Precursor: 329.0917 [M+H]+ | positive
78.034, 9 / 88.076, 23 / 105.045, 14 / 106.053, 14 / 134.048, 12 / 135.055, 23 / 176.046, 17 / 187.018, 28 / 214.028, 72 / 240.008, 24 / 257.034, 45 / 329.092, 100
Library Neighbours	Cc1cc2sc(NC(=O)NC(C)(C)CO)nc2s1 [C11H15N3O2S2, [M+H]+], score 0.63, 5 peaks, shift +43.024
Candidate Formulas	C12H16N4O5S (+0.9 ppm), C14H13N6O2P (+2.0 ppm), C14H18Cl2N4O (-4.1 ppm), C11H20O9S (+4.9 ppm), C12H19ClF2N2O2S (+6.2 ppm); 85 CHNOPSFCl formulas within 10 ppm
Formula	C12H16N4O5S
Fragments	257.034 C8H9N4O4S+; 240.008 C8H6N3O4S+; 214.028 C7H8N3O3S+; 176.046 C8H6N3O2+; 88.076 C4H10NO+
Rdbe	7
Name	N-[(2R)-1-hydroxybutan-2-yl]-1-methyl-2,4-dioxo-1H,2H,3H,4H-pyrido[2,3-d]pyrimidine-6-sulfonamide
Smiles	CCC(CO)NS(=O)(=O)c1cnc2c(c1)c(=O)[nH]c(=O)n2C
Instrument	Bruker timsTOF Pro 2
Collision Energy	20/40/60 eV combined
Ccs	174.8
